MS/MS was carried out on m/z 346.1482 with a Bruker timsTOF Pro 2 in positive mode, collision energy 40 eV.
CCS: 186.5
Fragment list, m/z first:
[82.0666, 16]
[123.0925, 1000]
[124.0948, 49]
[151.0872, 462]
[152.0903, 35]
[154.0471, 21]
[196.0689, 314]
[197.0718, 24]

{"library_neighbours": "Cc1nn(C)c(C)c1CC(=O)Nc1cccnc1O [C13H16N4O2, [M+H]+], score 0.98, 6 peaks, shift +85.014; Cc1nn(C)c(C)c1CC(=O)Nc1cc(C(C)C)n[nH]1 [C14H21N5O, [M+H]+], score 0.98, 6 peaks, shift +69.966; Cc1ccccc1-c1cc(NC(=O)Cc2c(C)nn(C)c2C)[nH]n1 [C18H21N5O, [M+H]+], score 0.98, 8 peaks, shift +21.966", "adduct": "[M+H]+", "candidate_formulas": "C17H17F2N5O (+2.3 ppm), C17H25F2NS2 (+3.7 ppm), C12H24FNO9 (-7.5 ppm), C12H20FN7O2S (+7.5 ppm), C12H28NO6PS (+9.9 ppm); 55 CHNOPSFCl formulas within 10 ppm", "formula": "C17H17F2N5O", "precursor_ion": "C17H18F2N5O+", "smiles": "Cc1nn(C)c(C)c1CC(=O)Nc1cc(-c2c(F)cccc2F)[nH]n1", "name": "N-[5-(2,6-difluorophenyl)-1H-pyrazol-3-yl]-2-(1,3,5-trimethyl-1H-pyrazol-4-yl)acetamide"}
